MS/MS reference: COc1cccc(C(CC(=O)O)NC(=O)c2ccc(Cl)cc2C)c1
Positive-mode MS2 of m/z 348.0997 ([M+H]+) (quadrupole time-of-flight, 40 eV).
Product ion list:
170.0376 13
161.0615 11
153.0108 100
150.0663 5
137.0606 14
125.0163 53
118.0432 3
109.0662 27
90.0479 3
89.0395 4
CCS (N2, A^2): 262.2
